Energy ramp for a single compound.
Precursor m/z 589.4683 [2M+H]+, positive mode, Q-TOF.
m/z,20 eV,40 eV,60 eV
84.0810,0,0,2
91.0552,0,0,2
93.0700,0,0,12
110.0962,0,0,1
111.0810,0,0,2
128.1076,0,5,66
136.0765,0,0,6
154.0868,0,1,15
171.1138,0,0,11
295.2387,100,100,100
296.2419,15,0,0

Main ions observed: 295.2387 C17H31N2O2+; 171.1138 C8H15N2O2+; 154.0868 C8H12NO2+; 128.1076 C7H14NO+; 93.0700 C7H9+
So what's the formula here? C17H30N2O2
Write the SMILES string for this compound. CC(CC1CCCCC1)NC(=O)N1C2CCC1CC(O)C2
Name: N-[(2R)-1-cyclohexylpropan-2-yl]-3-hydroxy-8-azabicyclo[3.2.1]octane-8-carboxamide
